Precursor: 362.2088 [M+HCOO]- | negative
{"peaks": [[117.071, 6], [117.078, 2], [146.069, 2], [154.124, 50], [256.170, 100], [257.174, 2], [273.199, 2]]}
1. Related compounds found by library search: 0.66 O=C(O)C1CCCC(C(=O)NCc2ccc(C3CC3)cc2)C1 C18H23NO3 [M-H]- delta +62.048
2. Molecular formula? C18H27N3O2
3. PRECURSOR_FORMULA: C19H28N3O4-
4. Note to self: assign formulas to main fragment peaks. 256.170 C17H22NO-; 154.124 C9H16NO-; 117.071 C9H9-
5. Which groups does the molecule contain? amide; urea; benzene ring
6. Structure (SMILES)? Cc1cccc(C(CC(=O)NC2CCCCCC2)NC(N)=O)c1
7. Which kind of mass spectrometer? Bruker timsTOF Pro 2
8. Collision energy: 40 eV
9. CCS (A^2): 193.2
